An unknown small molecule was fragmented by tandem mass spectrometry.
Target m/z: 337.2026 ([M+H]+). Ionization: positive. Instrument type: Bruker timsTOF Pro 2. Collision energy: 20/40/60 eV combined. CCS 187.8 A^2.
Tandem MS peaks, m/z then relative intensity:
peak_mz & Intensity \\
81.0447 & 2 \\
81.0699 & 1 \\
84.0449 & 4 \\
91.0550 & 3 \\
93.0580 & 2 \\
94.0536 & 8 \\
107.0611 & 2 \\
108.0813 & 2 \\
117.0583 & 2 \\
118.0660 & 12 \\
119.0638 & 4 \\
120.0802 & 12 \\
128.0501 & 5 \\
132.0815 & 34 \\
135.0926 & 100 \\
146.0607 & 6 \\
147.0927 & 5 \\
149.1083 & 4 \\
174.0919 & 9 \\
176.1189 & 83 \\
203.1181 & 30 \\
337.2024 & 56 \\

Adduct [M+H]+ -> M = 337.2026 - 1.0073 = 336.1953 Da
Of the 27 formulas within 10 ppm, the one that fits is C20H24N4O (+0.9 ppm, RDBE 11).
Main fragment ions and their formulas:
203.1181 C12H15N2O+, loss of C8H10N2
176.1189 C10H14N3+, loss of C10H11NO
135.0926 C8H11N2+, loss of C12H14N2O
132.0815 C9H10N+, loss of C11H15N3O
120.0802 C8H10N+, loss of C12H15N3O
Bond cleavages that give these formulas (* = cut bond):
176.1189 *CN1CCc2c(ncn2C2CC2)C1
120.0802 *N1CCc2ccccc21
Compound: O=C(CCN1CCc2c(ncn2C2CC2)C1)N1CCc2ccccc21; Formula: C20H24N4O
